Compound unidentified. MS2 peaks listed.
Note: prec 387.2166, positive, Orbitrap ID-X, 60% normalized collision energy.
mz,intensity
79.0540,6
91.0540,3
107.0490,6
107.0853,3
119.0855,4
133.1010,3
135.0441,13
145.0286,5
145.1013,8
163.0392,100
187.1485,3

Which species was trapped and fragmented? [M+H-H2O]+. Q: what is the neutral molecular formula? C23H32O6. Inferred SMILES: CC=CC=CC=CC(=O)OC1C=C(CO)C(O)(C(=O)O)C2(C)CCCC(C)(C)C12. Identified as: Ustusoic acid A.
